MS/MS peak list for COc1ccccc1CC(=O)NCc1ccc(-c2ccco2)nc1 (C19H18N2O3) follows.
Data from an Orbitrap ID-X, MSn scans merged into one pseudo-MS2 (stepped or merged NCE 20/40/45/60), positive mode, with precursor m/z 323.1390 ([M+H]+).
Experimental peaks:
- intense (above 30% of base peak): 158.0599 [C10H8NO+] 103.0541 [C8H7+] 51.0229 [C4H3+] 77.0385 [C6H5+] 91.0541 [C7H7+] 130.0650 [C9H8N+] 175.0866 [C10H11N2O+] 131.0490 [C9H7O+]
- moderate (5-30%): 95.0490 [C6H7O+] 201.0659 [C11H9N2O2+] 65.0385 [C5H5+] 117.0572 [C8H7N+] 323.1391 [C19H19N2O3+] 131.0728 [C9H9N+] 173.0710 [C10H9N2O+] 105.0446 [C6H5N2+] 89.0385 [C7H5+] 90.0463 [C7H6+] 102.0463 [C8H6+] 118.0650 [C8H8N+]
